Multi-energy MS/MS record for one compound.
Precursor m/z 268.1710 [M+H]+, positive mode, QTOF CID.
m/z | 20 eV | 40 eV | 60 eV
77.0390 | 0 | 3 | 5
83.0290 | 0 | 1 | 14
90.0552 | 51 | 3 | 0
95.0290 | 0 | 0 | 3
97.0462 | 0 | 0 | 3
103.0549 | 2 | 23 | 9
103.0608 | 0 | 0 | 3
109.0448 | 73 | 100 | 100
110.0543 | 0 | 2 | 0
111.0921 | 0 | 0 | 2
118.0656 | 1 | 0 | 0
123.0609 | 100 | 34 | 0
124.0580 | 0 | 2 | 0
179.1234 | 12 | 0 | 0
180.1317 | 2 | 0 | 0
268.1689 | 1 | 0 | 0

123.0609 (C8H8F+) dominates at low energy and 109.0448 (C7H6F+) at high energy.
Q: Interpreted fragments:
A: 179.1234 C12H16F+, 123.0609 C8H8F+, 109.0448 C7H6F+, 90.0552 C3H8NO2+
Q: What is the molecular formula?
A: C15H22FNO2
Q: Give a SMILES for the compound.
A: COCC(=O)NC(CC(C)(C)C)c1ccc(F)cc1
